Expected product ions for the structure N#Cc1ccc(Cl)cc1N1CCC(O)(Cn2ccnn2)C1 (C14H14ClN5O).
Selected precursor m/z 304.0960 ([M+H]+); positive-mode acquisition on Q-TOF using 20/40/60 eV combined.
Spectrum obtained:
138.011 13
154.066 30
155.072 26
163.007 23
164.027 28
165.023 55
172.100 11
181.077 17
182.084 22
183.068 17
188.026 19
190.042 17
193.054 22
202.030 19
205.053 20
217.053 100
218.038 11
304.096 30
